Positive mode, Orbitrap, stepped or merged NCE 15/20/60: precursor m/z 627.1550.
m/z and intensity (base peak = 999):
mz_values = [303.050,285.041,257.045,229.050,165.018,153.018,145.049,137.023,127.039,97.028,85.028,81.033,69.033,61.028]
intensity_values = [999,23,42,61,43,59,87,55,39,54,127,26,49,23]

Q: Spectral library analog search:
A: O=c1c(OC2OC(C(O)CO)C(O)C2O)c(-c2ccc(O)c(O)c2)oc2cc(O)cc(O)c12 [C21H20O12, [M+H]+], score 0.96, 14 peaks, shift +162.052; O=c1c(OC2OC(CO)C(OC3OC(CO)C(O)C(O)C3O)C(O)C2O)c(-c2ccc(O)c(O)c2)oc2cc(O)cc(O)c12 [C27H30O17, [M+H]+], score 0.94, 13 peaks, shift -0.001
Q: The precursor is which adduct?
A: [M+H]+
Q: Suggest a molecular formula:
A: C27H30O17
Q: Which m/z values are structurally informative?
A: 153.018 = flavonoid A-ring RDA ion (1,3A+)
Q: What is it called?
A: Baimaside
Q: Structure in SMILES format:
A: O=c1c(OC2OC(CO)C(O)C(O)C2OC2OC(CO)C(O)C(O)C2O)c(-c2ccc(O)c(O)c2)oc2cc(O)cc(O)c12
Q: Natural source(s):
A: Equisetum arvense, Warburgia stuhlmannii, among others
